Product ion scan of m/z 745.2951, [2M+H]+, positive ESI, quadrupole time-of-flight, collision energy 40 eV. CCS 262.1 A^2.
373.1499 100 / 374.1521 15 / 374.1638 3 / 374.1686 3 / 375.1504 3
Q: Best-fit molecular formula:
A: C18H20N4O5
Q: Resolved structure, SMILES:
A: COc1cc(C(=O)O)ccc1OCC(=O)N1CCN(c2ncccn2)CC1
Q: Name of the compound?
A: 3-methoxy-4-{2-oxo-2-[4-(pyrimidin-2-yl)piperazin-1-yl]ethoxy}benzoic acid
